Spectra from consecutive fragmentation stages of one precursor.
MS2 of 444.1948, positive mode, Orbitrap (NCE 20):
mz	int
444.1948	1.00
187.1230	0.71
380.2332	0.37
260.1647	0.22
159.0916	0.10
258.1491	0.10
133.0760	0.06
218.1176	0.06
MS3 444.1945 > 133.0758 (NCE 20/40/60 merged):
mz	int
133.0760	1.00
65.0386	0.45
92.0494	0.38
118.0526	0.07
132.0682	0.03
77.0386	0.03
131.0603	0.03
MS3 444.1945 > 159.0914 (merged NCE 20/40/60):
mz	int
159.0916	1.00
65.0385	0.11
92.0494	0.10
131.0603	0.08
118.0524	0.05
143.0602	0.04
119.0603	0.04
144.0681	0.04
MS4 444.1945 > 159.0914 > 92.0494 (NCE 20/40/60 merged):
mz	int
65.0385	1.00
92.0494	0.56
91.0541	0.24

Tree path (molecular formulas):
C23H30N3O4S+ -(C15H21NO4S)-> C8H9N2+
C23H30N3O4S+ -(C13H19NO4S)-> C10H11N2+ -(C4H5N)-> C6H6N+
{"adduct": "[M+H]+", "formula": "C23H29N3O4S", "smiles": "CC(C)c1ccc(OCC(=O)N2CCC(N3c4ccccc4N(C)S3(=O)=O)CC2)cc1"}
